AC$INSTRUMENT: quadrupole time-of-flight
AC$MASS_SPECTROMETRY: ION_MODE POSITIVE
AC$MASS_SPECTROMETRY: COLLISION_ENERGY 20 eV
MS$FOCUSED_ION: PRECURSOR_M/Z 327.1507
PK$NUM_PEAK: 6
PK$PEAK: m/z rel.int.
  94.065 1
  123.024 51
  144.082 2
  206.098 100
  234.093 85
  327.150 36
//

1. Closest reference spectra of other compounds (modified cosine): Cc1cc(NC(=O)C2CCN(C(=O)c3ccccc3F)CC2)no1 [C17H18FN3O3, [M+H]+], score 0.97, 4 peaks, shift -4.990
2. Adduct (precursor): [M+H]+
3. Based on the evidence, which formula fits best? C19H19FN2O2
4. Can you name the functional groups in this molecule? amide; benzene ring; piperidine; aryl fluoride
5. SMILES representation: O=C(Nc1ccccc1)C1CCCN(C(=O)c2ccccc2F)C1
